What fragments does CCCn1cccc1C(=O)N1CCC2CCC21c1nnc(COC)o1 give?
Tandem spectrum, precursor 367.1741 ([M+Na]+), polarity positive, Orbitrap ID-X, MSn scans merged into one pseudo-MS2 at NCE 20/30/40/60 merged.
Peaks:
big peaks, >30% | 136.0755 [C8H10NO+] 367.1753 [C18H24N4NaO3+]
mid-size peaks, 5-30% | 43.0542 [C3H7+] 94.0286 [C5H4NO+] 120.0443 [C7H6NO+] 121.0520 [C7H7NO+] 208.1219
